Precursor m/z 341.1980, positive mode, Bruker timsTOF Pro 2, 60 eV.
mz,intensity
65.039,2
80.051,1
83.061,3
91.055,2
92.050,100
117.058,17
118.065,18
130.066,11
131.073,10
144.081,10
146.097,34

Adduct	[M+H]+
Neutral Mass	340.1899
Formula	C19H24N4O2
Precursor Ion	C19H25N4O2+
Rdbe	10
Smiles	Cc1cnn(C2C(O)CC2NC(=O)C2(c3cccnc3)CCCC2)c1
